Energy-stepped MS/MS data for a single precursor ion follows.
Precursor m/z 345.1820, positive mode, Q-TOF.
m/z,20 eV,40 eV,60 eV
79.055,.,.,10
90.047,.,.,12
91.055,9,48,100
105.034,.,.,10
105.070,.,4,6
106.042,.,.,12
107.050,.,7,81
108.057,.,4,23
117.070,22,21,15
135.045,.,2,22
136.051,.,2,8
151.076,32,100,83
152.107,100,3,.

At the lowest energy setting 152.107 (C9H14NO+) is the base peak; at the highest, 91.055 (C7H7+) is.
Name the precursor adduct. [M+H]+
Give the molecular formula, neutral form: C19H24N2O4
Write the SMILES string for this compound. COc1ccc(CNC(=O)NC(CO)Cc2ccccc2)cc1OC
